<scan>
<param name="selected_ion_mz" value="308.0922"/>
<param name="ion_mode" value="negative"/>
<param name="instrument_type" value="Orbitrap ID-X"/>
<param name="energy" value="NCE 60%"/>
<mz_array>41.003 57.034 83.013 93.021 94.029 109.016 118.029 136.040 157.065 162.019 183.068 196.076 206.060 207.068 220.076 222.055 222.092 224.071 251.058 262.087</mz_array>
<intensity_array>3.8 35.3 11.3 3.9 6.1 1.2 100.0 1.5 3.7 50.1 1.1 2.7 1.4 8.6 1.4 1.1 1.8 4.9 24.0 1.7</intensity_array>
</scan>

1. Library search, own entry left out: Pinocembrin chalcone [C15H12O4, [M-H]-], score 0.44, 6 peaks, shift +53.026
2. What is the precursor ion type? [M-H]-
3. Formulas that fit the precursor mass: C10H16F5NO4 (-1.5 ppm), C18H15NO4 (-2.0 ppm), C10H20Cl2F3N3 (+2.7 ppm), C12H24NO2PS2 (+2.8 ppm), C11H20FN3O2S2 (+4.5 ppm); 24 CHNOPSFCl formulas within 5 ppm
4. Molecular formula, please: C18H15NO4
5. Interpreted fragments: 251.058 C15H9NO3-; 224.071 C14H10NO2-; 162.019 C8H4NO3-; 118.029 C7H4NO-; 57.034 C3H5O-; 41.003 C2HO-
6. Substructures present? ketone, benzene ring, pyridine
7. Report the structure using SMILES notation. c1ccc2oc(=O)c(C(CC(C)=O)c3ccccc3)c(O)c2n1
